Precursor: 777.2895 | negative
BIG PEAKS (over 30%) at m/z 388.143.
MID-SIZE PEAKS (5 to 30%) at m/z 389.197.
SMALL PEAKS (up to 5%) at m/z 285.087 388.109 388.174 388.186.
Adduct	[2M-H]-
Formula	C21H19N5O3
Instrument	Bruker timsTOF Pro 2
Collision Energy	stepped 20/40/60 eV
Ccs	280.0
